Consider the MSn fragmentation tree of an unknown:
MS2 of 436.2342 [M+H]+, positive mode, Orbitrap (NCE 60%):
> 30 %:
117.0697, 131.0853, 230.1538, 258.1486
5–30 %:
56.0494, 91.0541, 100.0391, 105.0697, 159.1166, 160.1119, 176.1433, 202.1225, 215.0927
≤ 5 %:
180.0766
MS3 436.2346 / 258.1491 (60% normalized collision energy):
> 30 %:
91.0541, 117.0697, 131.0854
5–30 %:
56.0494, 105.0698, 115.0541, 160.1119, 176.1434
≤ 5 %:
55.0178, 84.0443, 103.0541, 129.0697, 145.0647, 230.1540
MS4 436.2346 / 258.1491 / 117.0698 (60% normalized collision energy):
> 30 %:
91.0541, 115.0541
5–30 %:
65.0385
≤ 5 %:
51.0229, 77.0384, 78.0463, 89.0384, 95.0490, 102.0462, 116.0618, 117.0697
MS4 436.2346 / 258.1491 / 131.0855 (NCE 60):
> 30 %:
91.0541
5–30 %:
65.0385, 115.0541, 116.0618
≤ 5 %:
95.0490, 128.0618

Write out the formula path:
C24H30N5O3+, minus C8H10N4O gives C16H20NO2+, minus C7H11NO2 gives C9H9+
C24H30N5O3+, minus C8H10N4O gives C16H20NO2+, minus C6H9NO2 gives C10H11+
- Neutral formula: C24H29N5O3
- Give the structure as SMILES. Cn1c(=O)n(C)c2nc(NC(=O)CCC(=O)N3CCC(C)(c4ccccc4)CC3)ccc21
